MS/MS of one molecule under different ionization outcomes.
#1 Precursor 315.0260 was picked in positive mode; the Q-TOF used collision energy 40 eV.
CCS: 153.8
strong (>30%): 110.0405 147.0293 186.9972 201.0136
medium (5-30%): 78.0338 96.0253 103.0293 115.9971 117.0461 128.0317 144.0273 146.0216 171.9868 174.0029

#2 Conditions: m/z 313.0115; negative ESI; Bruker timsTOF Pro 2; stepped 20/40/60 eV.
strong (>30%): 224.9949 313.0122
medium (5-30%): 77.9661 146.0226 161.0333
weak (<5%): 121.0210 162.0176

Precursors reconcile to 314.0187 from 315.0260 as [M+H]+; 314.0188 from 313.0115 as [M-H]-.
Identify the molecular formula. C9H9F3N2O5S
MS2 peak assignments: from the [M+H]+ precursor, 186.9972 C6H4FN2O2S+; 171.9868 C6H3FNO2S+; 146.0216 C6H3F3N+; 110.0405 C6H5FN+; 78.0338 C5H4N+
Structure, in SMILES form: C(NS(=O)(=O)c1cccnc1C(F)(F)F)C(O)C(=O)O
